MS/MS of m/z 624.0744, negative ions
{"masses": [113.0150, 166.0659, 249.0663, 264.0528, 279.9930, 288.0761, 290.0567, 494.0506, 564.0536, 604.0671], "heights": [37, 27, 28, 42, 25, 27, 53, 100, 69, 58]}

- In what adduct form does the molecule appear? [M-H]-
- Identify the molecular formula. C26H17ClF9N3O3
- Report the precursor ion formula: C26H16ClF9N3O3-
- What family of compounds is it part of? Naphthalenes / Naphthalenecarboxylic acids and derivatives
- Which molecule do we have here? Afoxolaner
- Structure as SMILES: O=C(CNC(=O)c1ccc(C2=NOC(c3cc(Cl)cc(C(F)(F)F)c3)(C(F)(F)F)C2)c2ccccc12)NCC(F)(F)F
- Which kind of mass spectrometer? Orbitrap ID-X
- Which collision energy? NCE 30%
